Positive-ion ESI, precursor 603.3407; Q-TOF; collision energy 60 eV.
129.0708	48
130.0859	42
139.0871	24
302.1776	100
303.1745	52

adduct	[2M+H]+
formula	C18H23NO3
fragments	302.1776 C18H24NO3+; 130.0859 C6H12NO2+; 129.0708 C10H9+
smiles	CC1(C(=O)O)CCN(C(=O)CC2CCc3ccccc3C2)C1
name	3-methyl-1-[2-(1,2,3,4-tetrahydronaphthalen-2-yl)acetyl]pyrrolidine-3-carboxylic acid
